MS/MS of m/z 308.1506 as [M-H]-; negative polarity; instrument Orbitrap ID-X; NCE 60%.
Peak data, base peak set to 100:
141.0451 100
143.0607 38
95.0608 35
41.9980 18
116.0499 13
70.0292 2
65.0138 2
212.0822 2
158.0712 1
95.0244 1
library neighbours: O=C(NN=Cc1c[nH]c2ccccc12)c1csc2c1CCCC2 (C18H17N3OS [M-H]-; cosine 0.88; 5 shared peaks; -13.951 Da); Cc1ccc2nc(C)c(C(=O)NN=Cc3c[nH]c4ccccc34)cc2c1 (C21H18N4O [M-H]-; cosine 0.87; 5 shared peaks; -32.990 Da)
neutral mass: 309.1590
formula: C17H19N5O
smiles: Cc1cc(C)n(CCC(=O)NN=Cc2c[nH]c3ccccc23)n1
